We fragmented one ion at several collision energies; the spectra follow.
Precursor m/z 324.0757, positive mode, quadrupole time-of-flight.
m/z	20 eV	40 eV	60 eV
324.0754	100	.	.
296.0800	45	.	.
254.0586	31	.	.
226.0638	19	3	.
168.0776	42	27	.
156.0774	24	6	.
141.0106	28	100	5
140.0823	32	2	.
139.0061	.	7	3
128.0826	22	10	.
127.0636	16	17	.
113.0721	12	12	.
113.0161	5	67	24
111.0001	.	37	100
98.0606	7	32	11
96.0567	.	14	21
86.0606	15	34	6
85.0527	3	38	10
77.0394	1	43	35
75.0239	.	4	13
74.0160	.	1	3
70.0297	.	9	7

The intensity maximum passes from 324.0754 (C14H15ClN3O4+) at low energy to 111.0001 (C6H4Cl+) at high energy.
Q: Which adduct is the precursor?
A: [M+H]+
Q: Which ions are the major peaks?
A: 296.0800 C13H15ClN3O3+, 254.0586 C12H13ClNO3+, 226.0638 C11H13ClNO2+, 168.0776 C7H10N3O2+, 156.0774 C6H10N3O2+, 141.0106 C7H6ClO+, 140.0823 C6H10N3O+, 128.0826 C5H10N3O+
Q: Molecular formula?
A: C14H14ClN3O4
Q: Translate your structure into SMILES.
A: O=C(COc1ccccc1Cl)N1CCOC(c2ncon2)C1
